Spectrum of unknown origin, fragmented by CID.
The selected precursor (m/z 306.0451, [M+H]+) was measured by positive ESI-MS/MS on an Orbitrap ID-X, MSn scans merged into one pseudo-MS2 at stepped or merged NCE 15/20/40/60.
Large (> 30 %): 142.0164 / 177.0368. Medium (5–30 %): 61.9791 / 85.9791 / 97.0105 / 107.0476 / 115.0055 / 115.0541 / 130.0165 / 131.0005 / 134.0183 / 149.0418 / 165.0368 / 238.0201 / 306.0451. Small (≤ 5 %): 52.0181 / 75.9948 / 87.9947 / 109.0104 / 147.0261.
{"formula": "C14H12ClN3OS", "groups": "furan; thiophene; pyrimidine; aryl chloride", "smiles": "c1(C(CNc2ncc(Cl)cn2)c2ccco2)ccsc1"}
